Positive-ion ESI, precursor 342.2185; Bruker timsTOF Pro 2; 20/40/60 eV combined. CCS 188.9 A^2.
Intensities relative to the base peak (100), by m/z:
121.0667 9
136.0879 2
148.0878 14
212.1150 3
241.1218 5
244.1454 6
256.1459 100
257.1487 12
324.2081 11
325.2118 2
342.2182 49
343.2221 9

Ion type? [M+H]+
How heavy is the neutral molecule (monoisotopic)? 341.2103
Which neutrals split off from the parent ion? H2O (water) to 324.2081
Diagnostic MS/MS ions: 121.0667 = methoxybenzyl
Formula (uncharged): C20H27N3O2
Predicted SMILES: C(CNc1nc(C)c(Cc2ccc(OC)cc2)c(C)n1)C1(O)CCC1
